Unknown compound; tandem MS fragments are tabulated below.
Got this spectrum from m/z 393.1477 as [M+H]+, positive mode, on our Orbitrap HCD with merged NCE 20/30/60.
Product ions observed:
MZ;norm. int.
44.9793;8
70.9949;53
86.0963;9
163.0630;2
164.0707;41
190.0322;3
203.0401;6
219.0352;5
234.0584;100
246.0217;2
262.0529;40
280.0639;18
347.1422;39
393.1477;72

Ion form [M+H]+; neutral M computed as 393.1477 - 1.0073 = 392.1404.
Q: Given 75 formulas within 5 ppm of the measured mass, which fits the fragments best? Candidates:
C19H24N2O5S -0.4 ppm, 100%
C10H26FN6O5PS -0.7 ppm, 87%
C20H17FN6O2 +1.8 ppm, 78%
C13H25N6O4PS +2.2 ppm, 87%
Selected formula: C19H24N2O5S (error -0.4 ppm, RDBE 9).
Fragments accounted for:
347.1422 C18H23N2O3S+, loss of formic acid (or H2O + CO) (CH2O2)
262.0529 C13H12NO3S+, loss of C6H13NO2
234.0584 C12H12NO2S+, loss of C7H13NO3
219.0352 C11H9NO2S+, loss of C8H16NO3
203.0401 C11H9NOS+, loss of C8H16NO4
86.0963 C5H12N+, loss of C14H13NO5S; leucine/isoleucine immonium
Fragment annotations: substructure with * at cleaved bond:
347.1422 *C(CC(C)C)NC(=O)Cc1csc(-c2cccc(OC)c2OC)n1
262.0529 *C(=O)Cc1csc(-c2cccc(OC)c2OC)n1
234.0584 *Cc1csc(-c2cccc(OC)c2OC)n1
219.0352 *c1csc(-c2cccc(OC)c2OC)n1
The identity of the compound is COc1cccc(-c2nc(CC(=O)NC(CC(C)C)C(=O)O)cs2)c1OC, formula C19H24N2O5S.
